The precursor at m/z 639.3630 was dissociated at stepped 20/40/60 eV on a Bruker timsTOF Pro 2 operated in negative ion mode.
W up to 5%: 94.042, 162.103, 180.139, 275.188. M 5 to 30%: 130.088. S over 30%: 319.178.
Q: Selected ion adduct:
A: [2M-H]-
Q: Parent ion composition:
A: C32H47N8O6-
Q: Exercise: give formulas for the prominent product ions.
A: 319.178 C16H23N4O3-, 162.103 C9H12N3-, 130.088 C6H12NO2-, 94.042 C4H4N3-
Q: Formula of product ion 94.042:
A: C4H4N3-
Q: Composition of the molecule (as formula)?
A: C16H24N4O3
Q: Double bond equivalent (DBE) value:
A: 7
Q: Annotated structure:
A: CC(C)CC(NC(=O)C1CCN(c2cnccn2)CC1)C(=O)O
